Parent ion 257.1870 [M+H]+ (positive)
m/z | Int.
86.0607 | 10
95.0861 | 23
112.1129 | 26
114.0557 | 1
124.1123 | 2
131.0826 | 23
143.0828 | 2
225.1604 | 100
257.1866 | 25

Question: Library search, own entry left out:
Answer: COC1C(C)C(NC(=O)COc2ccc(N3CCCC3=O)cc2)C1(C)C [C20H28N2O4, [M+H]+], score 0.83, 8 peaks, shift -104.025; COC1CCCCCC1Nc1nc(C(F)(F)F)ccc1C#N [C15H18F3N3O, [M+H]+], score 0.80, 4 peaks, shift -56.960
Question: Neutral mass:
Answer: 256.1787
Question: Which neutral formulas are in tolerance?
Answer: C13H24N2O3 (+4.0 ppm), C11H21FN6 (-5.7 ppm), C13H24F4 (-6.6 ppm)
Question: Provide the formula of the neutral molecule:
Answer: C13H24N2O3
Question: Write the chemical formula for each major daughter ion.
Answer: 225.1604 C12H21N2O2+, 131.0826 C5H11N2O2+, 112.1129 C7H14N+, 95.0861 C7H11+, 86.0607 C4H8NO+
Question: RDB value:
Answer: 3
Question: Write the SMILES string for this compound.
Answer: COC1(C)CC(NC(=O)C2CNCCO2)C1(C)C
Question: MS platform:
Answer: Bruker timsTOF Pro 2
Question: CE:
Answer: 20 eV
